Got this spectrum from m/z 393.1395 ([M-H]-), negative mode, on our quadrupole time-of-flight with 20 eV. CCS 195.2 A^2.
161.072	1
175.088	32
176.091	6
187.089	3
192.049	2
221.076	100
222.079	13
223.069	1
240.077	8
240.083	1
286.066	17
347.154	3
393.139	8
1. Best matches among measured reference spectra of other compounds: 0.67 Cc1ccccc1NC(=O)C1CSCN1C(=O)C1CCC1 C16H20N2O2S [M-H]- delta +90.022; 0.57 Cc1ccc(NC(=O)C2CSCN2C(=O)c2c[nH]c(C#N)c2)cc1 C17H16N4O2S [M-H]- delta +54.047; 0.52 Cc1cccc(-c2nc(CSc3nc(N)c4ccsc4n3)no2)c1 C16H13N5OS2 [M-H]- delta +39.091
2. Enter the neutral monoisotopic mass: 394.1463
3. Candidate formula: C21H22N4O2S
4. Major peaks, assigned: 286.066 C14H12N3O2S-, 221.076 C11H13N2OS-, 175.088 C10H11N2O-
5. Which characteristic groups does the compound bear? amide; thioether; benzene ring; pyridine; imidazole
6. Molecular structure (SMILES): n12cccc(C)c1nc(CC(=O)N1CSCC1C(=O)Nc1cccc(C)c1)c2
